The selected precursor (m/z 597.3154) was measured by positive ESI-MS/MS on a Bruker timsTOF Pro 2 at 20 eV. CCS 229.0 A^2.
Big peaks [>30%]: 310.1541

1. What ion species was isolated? [2M+Na]+
2. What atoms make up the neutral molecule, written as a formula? C16H21N3O2
3. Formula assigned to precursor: C32H42N6NaO4+
